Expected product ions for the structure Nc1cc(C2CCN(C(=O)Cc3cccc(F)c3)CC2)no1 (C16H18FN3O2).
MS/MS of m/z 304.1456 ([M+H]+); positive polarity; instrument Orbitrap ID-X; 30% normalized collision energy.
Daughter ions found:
55.0539 [2]
56.0492 [5]
80.0490 [3]
84.0803 [55]
106.0647 [17]
108.0439 [2]
109.0444 [16]
109.0755 [4]
120.0440 [5]
123.0912 [8]
125.0705 [5]
134.0596 [6]
151.0861 [48]
168.1127 [100]
220.1130 [5]
